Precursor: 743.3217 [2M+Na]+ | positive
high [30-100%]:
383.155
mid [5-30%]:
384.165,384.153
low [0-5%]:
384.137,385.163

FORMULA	C17H23F3N2O3
INSTRUMENT	Bruker timsTOF Pro 2
COLLISION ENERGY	20 eV
CCS	254.9
